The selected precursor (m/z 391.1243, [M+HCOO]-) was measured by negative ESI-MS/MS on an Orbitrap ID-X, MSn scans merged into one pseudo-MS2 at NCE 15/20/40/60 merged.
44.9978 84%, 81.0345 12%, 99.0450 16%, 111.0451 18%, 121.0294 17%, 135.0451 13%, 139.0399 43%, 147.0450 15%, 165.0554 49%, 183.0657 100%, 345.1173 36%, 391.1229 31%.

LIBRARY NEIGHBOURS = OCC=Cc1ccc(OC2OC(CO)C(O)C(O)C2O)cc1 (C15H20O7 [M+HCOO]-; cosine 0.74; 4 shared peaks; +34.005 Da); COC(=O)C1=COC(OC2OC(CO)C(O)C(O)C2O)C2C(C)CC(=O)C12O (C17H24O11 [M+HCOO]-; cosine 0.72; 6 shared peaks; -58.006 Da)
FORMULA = C15H22O9
CLASS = Prenol lipids / Terpene glycosides
NAME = Aucubin
SMILES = OCC1=CC(O)C2C=COC(OC3OC(CO)C(O)C(O)C3O)C12
